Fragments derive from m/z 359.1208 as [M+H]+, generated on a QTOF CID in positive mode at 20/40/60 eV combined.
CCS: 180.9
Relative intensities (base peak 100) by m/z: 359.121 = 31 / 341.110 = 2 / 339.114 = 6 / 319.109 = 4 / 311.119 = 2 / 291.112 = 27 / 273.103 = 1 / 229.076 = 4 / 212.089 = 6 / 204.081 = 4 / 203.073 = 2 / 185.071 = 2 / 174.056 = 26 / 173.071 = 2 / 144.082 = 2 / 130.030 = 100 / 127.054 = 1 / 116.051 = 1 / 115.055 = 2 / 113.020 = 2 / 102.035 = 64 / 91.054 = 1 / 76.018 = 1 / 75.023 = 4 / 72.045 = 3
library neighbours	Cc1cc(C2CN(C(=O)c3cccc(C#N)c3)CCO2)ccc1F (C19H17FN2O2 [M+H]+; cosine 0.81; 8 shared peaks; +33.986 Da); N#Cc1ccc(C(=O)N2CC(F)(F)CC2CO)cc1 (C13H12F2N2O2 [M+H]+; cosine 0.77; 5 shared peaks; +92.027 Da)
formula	C19H16F2N2O3
fragments	339.114 C19H16FN2O3+, 291.112 C18H15N2O2+, 212.089 C11H12F2NO+
neutral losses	FH (hydrogen fluoride) to 339.114
groups	amide; nitrile; benzene ring; morpholine
smiles	N1(C(=O)c2cccc(C#N)c2)CCOC(c2cccc(OC(F)F)c2)C1
name	3-{2-[3-(difluoromethoxy)phenyl]morpholine-4-carbonyl}benzonitrile
